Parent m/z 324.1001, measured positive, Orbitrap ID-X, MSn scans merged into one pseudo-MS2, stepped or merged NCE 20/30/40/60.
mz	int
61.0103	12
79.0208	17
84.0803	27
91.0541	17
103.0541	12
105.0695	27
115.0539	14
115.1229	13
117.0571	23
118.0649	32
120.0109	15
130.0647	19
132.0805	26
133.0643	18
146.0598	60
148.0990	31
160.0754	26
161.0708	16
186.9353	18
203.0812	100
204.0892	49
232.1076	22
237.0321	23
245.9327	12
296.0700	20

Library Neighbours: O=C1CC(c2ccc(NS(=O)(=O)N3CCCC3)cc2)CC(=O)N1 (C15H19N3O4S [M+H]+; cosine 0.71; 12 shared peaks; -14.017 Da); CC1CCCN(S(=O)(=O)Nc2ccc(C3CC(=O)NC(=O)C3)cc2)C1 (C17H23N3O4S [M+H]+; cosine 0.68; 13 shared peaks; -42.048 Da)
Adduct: [M+H]+
Neutral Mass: 323.0940
Candidate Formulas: C8H20Cl2FN5O3 (+0.3 ppm), C14H17N3O4S (-3.6 ppm), C10H19ClN5O3P (+4.4 ppm); 30 CHNOPSFCl formulas within 5 ppm
Formula: C14H17N3O4S
Fragments: 204.0892 C11H12N2O2+; 203.0812 C11H11N2O2+; 148.0990 C9H12N2+; 146.0598 C9H8NO+; 118.0649 C8H8N+
Name: N-[4-(2,6-dioxopiperidin-4-yl)phenyl]azetidine-1-sulfonamide
Smiles: O=C1CC(c2ccc(NS(=O)(=O)N3CCC3)cc2)CC(=O)N1
